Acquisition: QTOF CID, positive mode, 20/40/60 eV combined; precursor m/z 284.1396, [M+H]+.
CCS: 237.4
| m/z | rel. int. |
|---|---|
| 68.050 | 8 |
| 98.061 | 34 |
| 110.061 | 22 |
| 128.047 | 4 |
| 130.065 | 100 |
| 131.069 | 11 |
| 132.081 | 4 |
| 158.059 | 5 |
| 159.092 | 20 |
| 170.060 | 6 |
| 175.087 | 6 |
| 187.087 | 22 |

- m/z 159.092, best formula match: C10H11N2+
- what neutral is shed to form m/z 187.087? C5H7NO
- Neutral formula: C16H17N3O2
- SMILES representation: Cc1noc(C)c1CNC(=O)Cc1c[nH]c2ccccc12
